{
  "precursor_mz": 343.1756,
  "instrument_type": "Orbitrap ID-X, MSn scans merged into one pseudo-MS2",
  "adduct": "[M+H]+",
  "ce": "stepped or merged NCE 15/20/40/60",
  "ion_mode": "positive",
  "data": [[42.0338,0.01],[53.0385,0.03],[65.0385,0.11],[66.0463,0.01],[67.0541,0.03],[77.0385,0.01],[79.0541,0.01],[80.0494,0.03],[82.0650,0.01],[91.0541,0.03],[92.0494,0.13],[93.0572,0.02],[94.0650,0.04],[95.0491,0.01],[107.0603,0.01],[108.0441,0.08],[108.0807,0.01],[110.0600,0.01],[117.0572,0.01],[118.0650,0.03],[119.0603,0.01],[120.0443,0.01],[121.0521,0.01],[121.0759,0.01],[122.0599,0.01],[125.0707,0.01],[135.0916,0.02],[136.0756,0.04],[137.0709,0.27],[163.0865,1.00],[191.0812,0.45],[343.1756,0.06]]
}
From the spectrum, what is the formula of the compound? C18H22N4O3. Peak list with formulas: 191.0812 C10H11N2O2+; 163.0865 C9H11N2O+; 137.0709 C7H9N2O+. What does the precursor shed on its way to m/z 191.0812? C8H12N2O. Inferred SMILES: CCOc1ccc(CNC(=O)C(C)n2nc3c(cc2=O)CCC3)cn1.
